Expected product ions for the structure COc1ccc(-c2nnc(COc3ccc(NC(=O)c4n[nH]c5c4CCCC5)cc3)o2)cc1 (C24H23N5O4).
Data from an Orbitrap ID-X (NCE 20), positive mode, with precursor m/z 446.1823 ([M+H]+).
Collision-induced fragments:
Big peaks (above 30% of base peak): 446.181 [C24H24N5O4+] / 189.066 [C10H9N2O2+] / 167.081 / 149.071 [C8H9N2O+]
Mid-size peaks (5-30%): 428.172 [C24H22N5O3+] / 298.119 [C16H16N3O3+] / 257.115 / 256.108 [C14H14N3O2+] / 135.044 [C8H7O2+]
Small peaks (below 5%): 337.128 / 309.135 / 297.136 / 191.082 [C10H11N2O2+] / 133.065
